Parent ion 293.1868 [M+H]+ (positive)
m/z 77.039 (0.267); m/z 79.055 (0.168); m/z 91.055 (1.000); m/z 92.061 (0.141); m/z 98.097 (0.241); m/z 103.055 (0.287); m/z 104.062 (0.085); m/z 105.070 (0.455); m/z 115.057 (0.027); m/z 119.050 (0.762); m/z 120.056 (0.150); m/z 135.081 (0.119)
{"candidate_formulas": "C16H24N2O3 (+2.8 ppm), C15H29ClO3 (-3.4 ppm), C14H21FN6 (-5.6 ppm), C16H24F4 (-6.5 ppm); 14 CHNOPSFCl formulas within 10 ppm", "formula": "C16H24N2O3", "fragments": "135.081 C9H11O+, 119.050 C8H7O+, 105.070 C8H9+, 103.055 C8H7+, 98.097 C6H12N+, 91.055 C7H7+, 79.055 C6H7+, 77.039 C6H5+", "name": "N-{[4-(methoxymethyl)phenyl]methyl}-2,6-dimethylmorpholine-4-carboxamide", "smiles": "COCc1ccc(CNC(=O)N2CC(C)OC(C)C2)cc1", "instrument": "Bruker timsTOF Pro 2", "collision_energy": "60 eV", "ccs": "176.4"}
